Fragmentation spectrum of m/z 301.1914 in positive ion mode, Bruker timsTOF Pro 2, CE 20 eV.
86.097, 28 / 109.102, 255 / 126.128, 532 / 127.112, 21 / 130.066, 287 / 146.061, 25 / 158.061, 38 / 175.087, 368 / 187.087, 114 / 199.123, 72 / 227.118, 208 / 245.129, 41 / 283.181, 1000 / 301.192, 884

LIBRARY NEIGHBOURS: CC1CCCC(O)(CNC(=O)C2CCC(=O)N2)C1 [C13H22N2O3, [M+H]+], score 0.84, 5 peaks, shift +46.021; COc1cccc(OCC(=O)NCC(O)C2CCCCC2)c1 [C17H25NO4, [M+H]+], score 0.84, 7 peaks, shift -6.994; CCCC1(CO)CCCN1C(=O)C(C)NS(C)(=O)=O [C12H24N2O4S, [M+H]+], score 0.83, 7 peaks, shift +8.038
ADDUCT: [M+H]+
FORMULA: C18H24N2O2
FRAGMENTS: 283.181 C18H23N2O+, 175.087 C10H11N2O+, 126.128 C8H16N+
NEUTRAL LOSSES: H2O (water) to 283.181
DIAGNOSTIC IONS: 130.066 = indolylmethyl (quinolinium)
GROUPS: amide, benzene ring, indole
SMILES: CC1(C)CC(NC(=O)Cc2c[nH]c3ccccc23)C(C)(C)O1
